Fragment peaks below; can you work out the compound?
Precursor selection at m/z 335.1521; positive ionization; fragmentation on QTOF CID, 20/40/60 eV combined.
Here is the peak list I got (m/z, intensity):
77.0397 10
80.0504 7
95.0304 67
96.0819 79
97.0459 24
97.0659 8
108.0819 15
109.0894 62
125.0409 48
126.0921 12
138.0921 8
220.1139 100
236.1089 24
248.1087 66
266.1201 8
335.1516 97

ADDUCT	[M+H]+
FORMULA	C16H19FN4O3
SMILES	C(=O)(COc1cccc(F)c1)N1CCCC(O)(Cn2ccnn2)C1
